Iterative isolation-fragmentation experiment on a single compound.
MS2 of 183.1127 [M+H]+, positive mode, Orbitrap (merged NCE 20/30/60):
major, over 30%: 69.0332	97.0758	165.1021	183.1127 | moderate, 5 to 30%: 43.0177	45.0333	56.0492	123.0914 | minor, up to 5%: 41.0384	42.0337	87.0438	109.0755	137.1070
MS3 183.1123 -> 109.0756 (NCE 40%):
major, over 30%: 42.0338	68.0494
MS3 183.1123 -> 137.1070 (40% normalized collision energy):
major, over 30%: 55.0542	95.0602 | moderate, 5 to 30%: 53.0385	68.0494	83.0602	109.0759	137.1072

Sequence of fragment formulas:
C9H15N2O2+ -(C3H6O2)-> C6H9N2+
C9H15N2O2+ -(CH2O2)-> C8H13N2+
{"formula": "C9H14N2O2", "smiles": "Cc1cc(C)n(C(C)CC(=O)O)n1"}
